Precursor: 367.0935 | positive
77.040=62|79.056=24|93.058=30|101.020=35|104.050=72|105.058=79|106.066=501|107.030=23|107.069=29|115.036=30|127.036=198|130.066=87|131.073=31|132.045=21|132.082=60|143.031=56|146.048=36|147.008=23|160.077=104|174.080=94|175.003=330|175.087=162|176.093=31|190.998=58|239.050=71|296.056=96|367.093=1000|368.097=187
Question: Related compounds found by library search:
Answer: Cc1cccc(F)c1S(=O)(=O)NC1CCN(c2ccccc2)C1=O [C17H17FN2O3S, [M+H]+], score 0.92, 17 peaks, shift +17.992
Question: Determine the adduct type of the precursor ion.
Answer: [M+H]+
Question: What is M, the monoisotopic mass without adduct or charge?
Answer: 366.0850
Question: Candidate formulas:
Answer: C20H10N6O2 (-0.8 ppm), C11H18F4N2O5S (-2.8 ppm), C17H16F2N2O3S (+3.4 ppm); 148 CHNOPSFCl formulas within 10 ppm
Question: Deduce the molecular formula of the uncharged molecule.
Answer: C17H16F2N2O3S
Question: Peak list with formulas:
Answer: 190.998 C7H5F2O2S+, 175.003 C7H5F2OS+, 127.036 C7H5F2+
Question: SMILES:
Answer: Cc1cc(F)c(S(=O)(=O)NC2CCN(c3ccccc3)C2=O)cc1F
Question: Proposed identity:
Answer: 2,5-difluoro-4-methyl-N-(2-oxo-1-phenylpyrrolidin-3-yl)benzene-1-sulfonamide
Question: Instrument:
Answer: Bruker timsTOF Pro 2
Question: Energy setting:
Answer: stepped 20/40/60 eV
Question: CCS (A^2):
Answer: 181.6
